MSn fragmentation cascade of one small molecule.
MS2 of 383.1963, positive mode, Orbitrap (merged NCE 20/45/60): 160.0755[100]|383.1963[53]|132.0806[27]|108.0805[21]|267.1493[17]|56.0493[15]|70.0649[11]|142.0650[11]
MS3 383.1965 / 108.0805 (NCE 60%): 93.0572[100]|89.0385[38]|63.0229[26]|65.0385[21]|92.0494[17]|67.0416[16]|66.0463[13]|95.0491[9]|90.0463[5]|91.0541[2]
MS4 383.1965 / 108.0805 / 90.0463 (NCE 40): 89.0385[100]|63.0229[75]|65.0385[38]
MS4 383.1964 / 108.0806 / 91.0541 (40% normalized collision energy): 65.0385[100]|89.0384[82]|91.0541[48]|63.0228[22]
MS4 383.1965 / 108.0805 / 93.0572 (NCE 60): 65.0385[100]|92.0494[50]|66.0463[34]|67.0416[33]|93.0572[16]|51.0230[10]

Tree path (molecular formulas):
C22H27N2O4+, minus C15H17NO4 gives C7H10N+, minus H4N gives C7H6+
C22H27N2O4+, minus C15H17NO4 gives C7H10N+, minus H3N gives C7H7+
C22H27N2O4+, minus C15H17NO4 gives C7H10N+, minus CH3 gives C6H7N+
Q: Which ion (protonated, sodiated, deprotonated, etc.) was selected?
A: [M+H]+
Q: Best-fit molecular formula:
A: C22H26N2O4
Q: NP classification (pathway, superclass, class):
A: Alkaloids; Tryptophan alkaloids
Q: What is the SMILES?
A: C=CC1CN2CCC3(C(=O)Nc4ccccc43)C2CC1C(=COC)C(=O)OC
Q: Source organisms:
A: Uncaria rhynchophylla, Uncaria sinensis and others
